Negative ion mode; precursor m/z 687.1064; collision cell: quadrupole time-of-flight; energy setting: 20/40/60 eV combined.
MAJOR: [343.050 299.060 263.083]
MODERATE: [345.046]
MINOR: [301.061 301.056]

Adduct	[2M-H]-
Neutral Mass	344.0564
Precursor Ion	C34H25Cl2N4O8-
Fragments	343.050 C17H12ClN2O4-, 299.060 C16H12ClN2O2-
Formula	C17H13ClN2O4
Rdbe	12
Groups	carboxylic acid, amide, lactam, benzene ring, aryl chloride
Smiles	O=C1CCc2cc(C(=O)Nc3ccc(Cl)c(C(=O)O)c3)ccc2N1
